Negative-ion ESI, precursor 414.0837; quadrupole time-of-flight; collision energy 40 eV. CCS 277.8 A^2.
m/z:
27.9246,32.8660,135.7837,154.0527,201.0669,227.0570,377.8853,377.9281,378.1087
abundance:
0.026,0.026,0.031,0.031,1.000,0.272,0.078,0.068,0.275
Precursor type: [M+Cl]-. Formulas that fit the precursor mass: C18H16F3N3O3 (-0.2 ppm), C10H15F2N9O5 (-5.6 ppm), C12H27ClFN3O3S2 (-6.2 ppm); 128 CHNOPSFCl formulas within 10 ppm. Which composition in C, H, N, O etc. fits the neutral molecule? C18H16F3N3O3. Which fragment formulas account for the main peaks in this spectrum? 378.1087 C18H15F3N3O3-; 201.0669 C11H9N2O2-. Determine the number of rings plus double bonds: 11. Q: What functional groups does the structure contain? amide; benzene ring; pyridine; trifluoromethyl. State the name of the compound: N-[2-(cyclopropylcarbamoyl)phenyl]-2-(2,2,2-trifluoroethoxy)pyridine-4-carboxamide. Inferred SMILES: O=C(Nc1ccccc1C(=O)NC1CC1)c1ccnc(OCC(F)(F)F)c1.
